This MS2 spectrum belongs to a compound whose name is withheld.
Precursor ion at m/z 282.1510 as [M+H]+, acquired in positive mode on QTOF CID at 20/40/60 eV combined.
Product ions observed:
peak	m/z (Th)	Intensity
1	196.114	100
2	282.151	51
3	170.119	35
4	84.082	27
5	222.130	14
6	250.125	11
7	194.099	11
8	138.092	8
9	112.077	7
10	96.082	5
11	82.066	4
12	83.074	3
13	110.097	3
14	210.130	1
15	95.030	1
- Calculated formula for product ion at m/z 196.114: C11H15FNO+
- Neutral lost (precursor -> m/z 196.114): C4H6O2
- Neutral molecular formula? C15H20FNO3
- Count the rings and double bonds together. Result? 6
- Which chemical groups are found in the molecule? amide, methoxy, benzene ring, pyrrolidine, aryl fluoride
- Connectivity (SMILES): c1cc(F)ccc1OCC1CCCN1C(=O)C(C)OC
